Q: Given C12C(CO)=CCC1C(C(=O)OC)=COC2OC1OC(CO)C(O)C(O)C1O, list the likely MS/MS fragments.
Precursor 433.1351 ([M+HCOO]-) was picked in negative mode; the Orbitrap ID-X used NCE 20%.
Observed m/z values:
44.9978/456 CHO2-
101.0241/109 C4H5O3-
123.0448/451 C7H7O2-
225.0761/1000 C11H13O5-
387.1288/25 C17H23O10-
